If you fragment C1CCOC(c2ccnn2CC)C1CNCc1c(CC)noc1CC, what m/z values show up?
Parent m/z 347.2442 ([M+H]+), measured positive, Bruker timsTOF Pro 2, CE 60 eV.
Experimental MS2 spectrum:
high (above 30% of base peak): 181.135 110.061 82.066 135.093 109.077. mid (5-30%): 81.045 121.077 107.061 94.066 119.061 80.050 108.081.
Collision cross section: 184.1
